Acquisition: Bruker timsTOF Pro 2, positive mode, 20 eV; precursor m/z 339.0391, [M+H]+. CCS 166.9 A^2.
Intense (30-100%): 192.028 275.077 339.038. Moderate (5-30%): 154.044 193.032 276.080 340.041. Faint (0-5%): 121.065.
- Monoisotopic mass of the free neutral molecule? 338.0307
- Precursor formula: C13H12FN4O2S2+
- Assign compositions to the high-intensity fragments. 192.028 C10H7FNS+
- Peak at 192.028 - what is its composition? C10H7FNS+
- Identify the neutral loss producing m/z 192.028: C3H5N3O2S
- Which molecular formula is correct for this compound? C13H11FN4O2S2
- What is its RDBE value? 10
- Which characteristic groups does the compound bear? sulfone; benzene ring; thiazole; aryl fluoride
- Structure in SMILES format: Cn1ncnc1S(=O)(=O)Cc1csc(-c2ccccc2F)n1
